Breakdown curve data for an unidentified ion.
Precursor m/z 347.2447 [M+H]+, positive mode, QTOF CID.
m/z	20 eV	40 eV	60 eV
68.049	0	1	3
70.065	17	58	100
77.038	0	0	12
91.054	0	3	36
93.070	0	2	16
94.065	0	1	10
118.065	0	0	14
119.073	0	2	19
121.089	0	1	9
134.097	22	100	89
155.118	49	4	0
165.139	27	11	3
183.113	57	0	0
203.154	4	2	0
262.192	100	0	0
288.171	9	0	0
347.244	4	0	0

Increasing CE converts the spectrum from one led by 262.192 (C15H24N3O+) to one led by 70.065 (C4H8N+).
Top-ranked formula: C19H30N4O2. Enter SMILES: CC(C)NC(=O)N1CCCC1C(=O)N(C)Cc1cccc(N(C)C)c1. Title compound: (2S)-N2-{[3-(dimethylamino)phenyl]methyl}-N2-methyl-N1-(propan-2-yl)pyrrolidine-1,2-dicarboxamide.
